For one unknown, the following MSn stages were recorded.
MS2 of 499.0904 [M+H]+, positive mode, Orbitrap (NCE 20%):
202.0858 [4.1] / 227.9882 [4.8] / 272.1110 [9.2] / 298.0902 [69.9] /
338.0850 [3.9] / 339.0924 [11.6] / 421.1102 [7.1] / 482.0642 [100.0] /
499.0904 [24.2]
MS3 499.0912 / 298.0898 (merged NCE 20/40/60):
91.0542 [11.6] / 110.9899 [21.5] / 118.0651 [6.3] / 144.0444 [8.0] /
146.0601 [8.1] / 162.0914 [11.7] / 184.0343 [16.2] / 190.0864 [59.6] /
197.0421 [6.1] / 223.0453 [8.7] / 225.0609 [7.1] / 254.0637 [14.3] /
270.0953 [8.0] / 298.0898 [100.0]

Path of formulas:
C25H24ClN2O3S2+, minus C8H8ClNOS gives C17H16NO2S+
FORMULA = C25H23ClN2O3S2
SMILES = O=C1NC(c2ccc(N3CCOCC3)cc2)(c2ccsc2)CC(O)=C1Sc1ccccc1Cl
NAME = GNE-140
